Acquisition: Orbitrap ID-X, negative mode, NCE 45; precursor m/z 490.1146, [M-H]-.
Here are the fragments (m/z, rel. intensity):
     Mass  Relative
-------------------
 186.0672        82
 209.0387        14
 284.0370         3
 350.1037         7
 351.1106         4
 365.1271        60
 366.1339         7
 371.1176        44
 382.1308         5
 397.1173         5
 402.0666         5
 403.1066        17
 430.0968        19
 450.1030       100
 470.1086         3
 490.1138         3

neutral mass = 491.1239
formula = C22H20F3N5O3S
class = Quinolines and derivatives / Quinolones and derivatives
groups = lactam, sulfone, aniline nitrogen, benzene ring, pyrimidine, trifluoromethyl
smiles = CS(=O)(=O)c1cccc(CNc2nc(Nc3ccc4c(c3)CCC(=O)N4)ncc2C(F)(F)F)c1
